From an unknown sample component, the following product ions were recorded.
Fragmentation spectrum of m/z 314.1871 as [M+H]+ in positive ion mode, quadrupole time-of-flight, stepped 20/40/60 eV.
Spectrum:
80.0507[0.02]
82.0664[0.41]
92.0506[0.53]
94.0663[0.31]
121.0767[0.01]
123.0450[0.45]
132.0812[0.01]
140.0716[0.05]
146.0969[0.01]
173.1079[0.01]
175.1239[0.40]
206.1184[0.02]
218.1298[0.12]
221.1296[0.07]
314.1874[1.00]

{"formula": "C18H23N3O2", "smiles": "Cc1cc(C)c(C(=O)NC2CCN(Cc3cccnc3)CC2)o1"}
